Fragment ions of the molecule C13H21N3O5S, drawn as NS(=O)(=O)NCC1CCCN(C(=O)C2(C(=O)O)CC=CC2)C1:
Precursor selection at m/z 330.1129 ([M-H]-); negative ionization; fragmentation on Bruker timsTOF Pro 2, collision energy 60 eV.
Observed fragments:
61.9699 3 NOS-
63.9614 5 O2S-
77.9646 33 NO2S-
78.9724 100 HNO2S-
79.9803 35 H2NO2S-
94.9912 89 H3N2O2S-
190.0644 4 C6H12N3O2S-
192.0805 31 C6H14N3O2S-
CCS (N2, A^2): 179.8
